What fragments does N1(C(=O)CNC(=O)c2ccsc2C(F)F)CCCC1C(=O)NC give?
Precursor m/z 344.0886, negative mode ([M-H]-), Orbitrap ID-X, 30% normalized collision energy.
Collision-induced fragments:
> 114.0562;21
> 127.0879;33 "C6H11N2O-"
> 132.9931;28
> 150.0021;49 "C7H4NOS-"
> 153.0672;100 "C7H9N2O2-"
> 167.9927;19 "C7H3FNOS-"
> 215.9940;58 "C8H4F2NO2S-"
> 304.0771;19 "C14H14N3O3S-"
